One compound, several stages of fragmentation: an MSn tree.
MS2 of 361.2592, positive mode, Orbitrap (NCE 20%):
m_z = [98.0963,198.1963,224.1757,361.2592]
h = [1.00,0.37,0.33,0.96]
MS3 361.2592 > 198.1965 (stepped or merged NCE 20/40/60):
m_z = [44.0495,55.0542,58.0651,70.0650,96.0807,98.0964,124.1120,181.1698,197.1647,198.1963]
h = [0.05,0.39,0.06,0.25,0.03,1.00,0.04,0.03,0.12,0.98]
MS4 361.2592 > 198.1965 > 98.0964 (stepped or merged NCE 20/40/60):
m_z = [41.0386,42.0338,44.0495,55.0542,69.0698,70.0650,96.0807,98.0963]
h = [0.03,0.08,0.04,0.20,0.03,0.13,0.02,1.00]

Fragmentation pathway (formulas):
C20H33N4O2+ -(C9H9NO2)-> C11H24N3+ -(C5H12N2)-> C6H12N+
How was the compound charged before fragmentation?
[M+H]+
Best-fit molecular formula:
C20H32N4O2
Structure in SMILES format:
COCc1cccc(NC(=O)NC2CCN(C3CCN(C)CC3)CC2)c1
